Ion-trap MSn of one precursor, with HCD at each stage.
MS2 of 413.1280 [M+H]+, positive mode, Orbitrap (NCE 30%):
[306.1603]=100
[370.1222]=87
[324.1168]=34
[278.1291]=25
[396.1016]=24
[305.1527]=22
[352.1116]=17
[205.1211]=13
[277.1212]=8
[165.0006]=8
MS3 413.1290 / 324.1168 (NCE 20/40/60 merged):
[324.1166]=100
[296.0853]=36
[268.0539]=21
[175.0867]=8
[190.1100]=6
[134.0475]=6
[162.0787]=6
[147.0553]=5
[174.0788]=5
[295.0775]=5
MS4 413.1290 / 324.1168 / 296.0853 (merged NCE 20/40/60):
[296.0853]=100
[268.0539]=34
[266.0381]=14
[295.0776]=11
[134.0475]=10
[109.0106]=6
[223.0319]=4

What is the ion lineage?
C20H21N4O4S+, minus C2H3NO3 gives C18H18N3OS+, minus C2H4 gives C16H14N3OS+
1. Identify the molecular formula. C20H20N4O4S
2. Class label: Benzimidazoles
3. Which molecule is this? 3-[(1,3-DIETHYL-2-OXO-2,3-DIHYDRO-1H-1,3-BENZIMIDAZOL-5-YL)AMINO]-1,1-DIOXO-1H-1-BENZOTHIOPHENE-2-CARBOXAMIDE
4. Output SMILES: CCn1c(=O)n(CC)c2cc(NC3=C(C(N)=O)S(=O)(=O)c4ccccc43)ccc21
